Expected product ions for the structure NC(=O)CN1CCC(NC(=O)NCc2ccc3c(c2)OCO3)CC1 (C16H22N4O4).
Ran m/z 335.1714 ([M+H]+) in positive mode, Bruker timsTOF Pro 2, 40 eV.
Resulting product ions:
(77.0390, 2),(84.0811, 8),(87.0558, 7),(96.0813, 27),(124.0763, 3),(135.0445, 83)
(139.0871, 100),(141.1027, 17),(158.1299, 2),(184.1088, 20)
CCS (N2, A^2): 180.8
